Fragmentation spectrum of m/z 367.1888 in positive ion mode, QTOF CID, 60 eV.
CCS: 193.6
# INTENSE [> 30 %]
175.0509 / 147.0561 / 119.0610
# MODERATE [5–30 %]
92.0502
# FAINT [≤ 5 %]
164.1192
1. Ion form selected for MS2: [M+H]+
2. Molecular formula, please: C19H22N6O2
3. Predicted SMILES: Cn1c(=O)[nH]c2cc(C(=O)N3CCCC(c4nnc5n4CCC5)C3)ccc21
